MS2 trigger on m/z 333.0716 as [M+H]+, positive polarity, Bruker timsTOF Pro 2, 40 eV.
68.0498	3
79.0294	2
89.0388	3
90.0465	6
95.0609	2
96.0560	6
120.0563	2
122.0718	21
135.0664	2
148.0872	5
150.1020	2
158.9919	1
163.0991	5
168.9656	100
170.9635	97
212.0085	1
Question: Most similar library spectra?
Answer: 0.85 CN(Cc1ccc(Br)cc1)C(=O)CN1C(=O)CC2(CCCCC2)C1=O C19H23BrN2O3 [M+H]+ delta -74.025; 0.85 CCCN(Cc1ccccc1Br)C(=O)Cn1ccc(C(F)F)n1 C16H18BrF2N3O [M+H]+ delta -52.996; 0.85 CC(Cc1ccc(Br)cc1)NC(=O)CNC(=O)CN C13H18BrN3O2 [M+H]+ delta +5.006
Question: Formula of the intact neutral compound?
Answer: C15H17BrN4
Question: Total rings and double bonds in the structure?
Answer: 9
Question: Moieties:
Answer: tertiary amine, benzene ring, piperazine, aryl bromide
Question: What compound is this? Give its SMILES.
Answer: Brc1ccccc1CN1CCN(c2cnccn2)CC1
Question: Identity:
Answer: 2-{4-[(2-bromophenyl)methyl]piperazin-1-yl}pyrazine
